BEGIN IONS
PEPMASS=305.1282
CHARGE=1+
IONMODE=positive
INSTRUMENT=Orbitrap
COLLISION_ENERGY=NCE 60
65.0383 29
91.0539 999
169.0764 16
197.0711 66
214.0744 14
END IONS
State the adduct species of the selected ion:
[M+H]+
Possible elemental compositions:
C11H17F5N2O2 (-0.3 ppm), C9H14F2N8O2 (+0.5 ppm), C19H16N2O2 (-0.8 ppm), C8H21FN4O5S (-2.5 ppm), C13H22Cl2N4 (-4.0 ppm); 22 CHNOPSFCl formulas within 5 ppm
Anyone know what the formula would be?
C19H16N2O2
MS2 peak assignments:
197.0711 C12H9N2O+; 91.0539 C7H7+
What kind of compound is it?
Indazoles
Propose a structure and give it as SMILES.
OCc1ccc(-c2nn(Cc3ccccc3)c3ccccc23)o1
Proposed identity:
yc-1
